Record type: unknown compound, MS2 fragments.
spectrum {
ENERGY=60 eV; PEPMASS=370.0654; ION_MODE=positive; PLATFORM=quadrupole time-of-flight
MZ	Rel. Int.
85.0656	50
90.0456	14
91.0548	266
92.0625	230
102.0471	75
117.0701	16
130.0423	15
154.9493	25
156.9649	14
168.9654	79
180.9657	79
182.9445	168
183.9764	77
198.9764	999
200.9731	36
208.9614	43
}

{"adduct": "[M+H]+", "precursor_ion": "C16H21BrNO4+", "formula": "C16H20BrNO4", "groups": "ester, amide, methoxy, benzene ring, aryl bromide", "smiles": "COC(=O)CC(NC(=O)C1CCOCC1)c1ccc(Br)cc1"}
